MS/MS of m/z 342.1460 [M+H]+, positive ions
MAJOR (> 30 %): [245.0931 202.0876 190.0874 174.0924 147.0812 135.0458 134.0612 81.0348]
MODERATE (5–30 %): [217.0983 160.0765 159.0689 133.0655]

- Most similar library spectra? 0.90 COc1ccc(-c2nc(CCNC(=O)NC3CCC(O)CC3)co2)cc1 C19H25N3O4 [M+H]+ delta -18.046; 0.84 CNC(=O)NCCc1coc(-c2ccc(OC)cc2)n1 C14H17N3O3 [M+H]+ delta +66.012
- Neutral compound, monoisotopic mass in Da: 341.1376
- Formula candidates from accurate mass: C15H20FN3O5 (+0.1 ppm), C15H26ClF2NOS (-1.3 ppm), C10H21ClFN7O3 (+2.6 ppm), C18H19N3O4 (+3.4 ppm), C13H28ClN3OS2 (+7.3 ppm); 55 CHNOPSFCl formulas within 10 ppm
- Which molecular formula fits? C18H19N3O4
- Parent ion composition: C18H20N3O4+
- Fragmentation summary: 245.0931 C13H13N2O3+; 190.0874 C11H12NO2+; 134.0612 C8H8NO+
- Name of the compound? 1-[(furan-2-yl)methyl]-3-{2-[2-(4-methoxyphenyl)-1,3-oxazol-4-yl]ethyl}urea
- Predicted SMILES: COc1ccc(-c2nc(CCNC(=O)NCc3ccco3)co2)cc1
- MS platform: Bruker timsTOF Pro 2
- Energy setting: 40 eV
- Collision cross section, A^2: 181.7
